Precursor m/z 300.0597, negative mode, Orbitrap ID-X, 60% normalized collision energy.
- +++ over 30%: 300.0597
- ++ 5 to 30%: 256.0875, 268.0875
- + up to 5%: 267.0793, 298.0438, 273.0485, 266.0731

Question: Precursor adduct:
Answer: [M-H]-
Question: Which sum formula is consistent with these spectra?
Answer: C18H11N3S
Question: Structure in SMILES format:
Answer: N#Cc1c(-c2ccccc2)cc(=S)n2c1[nH]c1ccccc12
Question: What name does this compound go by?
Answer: 3-phenyl-1-thioxo-1,5-dihydropyrido[1,2-a]benzimidazole-4-carbonitrile
